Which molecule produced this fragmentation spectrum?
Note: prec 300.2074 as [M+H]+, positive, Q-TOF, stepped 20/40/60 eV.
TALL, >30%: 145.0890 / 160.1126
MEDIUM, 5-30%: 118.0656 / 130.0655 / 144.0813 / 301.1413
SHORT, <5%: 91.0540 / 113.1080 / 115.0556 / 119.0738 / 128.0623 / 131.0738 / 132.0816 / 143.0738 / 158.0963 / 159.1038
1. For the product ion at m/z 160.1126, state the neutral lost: C7H12N2O
2. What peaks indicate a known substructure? 91.0540 = benzyl/tropylium
3. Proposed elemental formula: C18H25N3O
4. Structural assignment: CC(C)CCc1noc(CNc2cccc3c2CCCC3)n1
